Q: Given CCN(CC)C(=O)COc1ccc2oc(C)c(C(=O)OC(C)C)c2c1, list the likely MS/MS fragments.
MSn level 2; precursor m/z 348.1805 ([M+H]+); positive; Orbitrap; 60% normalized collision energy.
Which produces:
Big peaks, above 30% of base peak: 58.065 [C3H8N+] 72.080 [C4H10N+] 86.096 [C5H12N+] 100.075 [C5H10NO+] 105.070 [C8H9+] 161.060 [C10H9O2+] 189.055 [C11H9O3+]. Mid-size peaks, 5-30%: 133.065 [C9H9O+].
